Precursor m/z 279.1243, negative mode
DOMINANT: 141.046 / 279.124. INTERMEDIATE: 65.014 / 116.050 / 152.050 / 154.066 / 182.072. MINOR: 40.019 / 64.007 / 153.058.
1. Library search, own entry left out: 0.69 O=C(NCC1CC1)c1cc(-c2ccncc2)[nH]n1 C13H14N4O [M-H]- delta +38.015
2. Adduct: [M-H]-
3. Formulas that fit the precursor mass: C8H20N6O3S (-0.7 ppm), C15H20O5 (+1.8 ppm), C8H17F5N4O (-2.4 ppm), C9H13FN10 (+2.5 ppm), C16H16N4O (-3.0 ppm); 11 CHNOPSFCl formulas within 5 ppm
4. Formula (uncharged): C16H16N4O
5. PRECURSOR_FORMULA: C16H15N4O-
6. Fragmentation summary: 182.072 C11H8N3-, 116.050 C8H6N-, 65.014 C3HN2-
7. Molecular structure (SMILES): O=C(NCC1CC1)c1cc(-c2c[nH]c3ccccc23)n[nH]1
8. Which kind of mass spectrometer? Orbitrap ID-X, MSn scans merged into one pseudo-MS2
9. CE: merged NCE 20/40/45/60
